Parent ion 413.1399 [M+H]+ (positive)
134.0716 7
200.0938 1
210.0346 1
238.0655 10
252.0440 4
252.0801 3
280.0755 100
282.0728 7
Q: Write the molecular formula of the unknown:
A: C19H20N6O3S
Q: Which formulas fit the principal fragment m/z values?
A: 280.0755 C12H14N3O3S+, 252.0801 C11H14N3O2S+, 252.0440 C10H10N3O3S+, 134.0716 C7H8N3+
Q: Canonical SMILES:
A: CCn1c(CCC(=O)Nc2nc3ccccc3[nH]2)nc2cc(S(N)(=O)=O)ccc21
Q: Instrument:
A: Bruker timsTOF Pro 2
Q: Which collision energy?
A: 40 eV
Q: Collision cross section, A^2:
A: 205.2
